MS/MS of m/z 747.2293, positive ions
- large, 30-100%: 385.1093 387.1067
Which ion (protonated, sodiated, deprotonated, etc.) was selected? [2M+Na]+
Neutral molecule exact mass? 362.1197
Neutral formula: C19H20ClFN2O2
How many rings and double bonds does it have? 10
Instrument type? Bruker timsTOF Pro 2
CE: 20/40/60 eV combined
CCS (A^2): 260.9
